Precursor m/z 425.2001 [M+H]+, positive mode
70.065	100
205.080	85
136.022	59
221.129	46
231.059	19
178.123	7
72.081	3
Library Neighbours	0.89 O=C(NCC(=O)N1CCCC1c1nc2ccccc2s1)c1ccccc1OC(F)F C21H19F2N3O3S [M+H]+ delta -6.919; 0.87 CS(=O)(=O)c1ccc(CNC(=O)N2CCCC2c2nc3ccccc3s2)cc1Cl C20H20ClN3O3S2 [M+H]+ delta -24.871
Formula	C23H28N4O2S
Smiles	CN(C)CCOc1cccc(CNC(=O)N2CCCC2c2nc3ccccc3s2)c1
Instrument	Orbitrap ID-X
Collision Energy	30% (normalized)
